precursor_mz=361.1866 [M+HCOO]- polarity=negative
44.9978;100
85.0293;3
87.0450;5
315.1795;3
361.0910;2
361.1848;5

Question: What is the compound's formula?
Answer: C16H28O6
Question: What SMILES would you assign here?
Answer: CCCC(O)CC1CC(O)C=CC(O)C(O)C(C)(C)C(=O)O1
Question: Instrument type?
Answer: Orbitrap ID-X, MSn scans merged into one pseudo-MS2
Question: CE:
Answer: NCE 15/20/40/60 merged
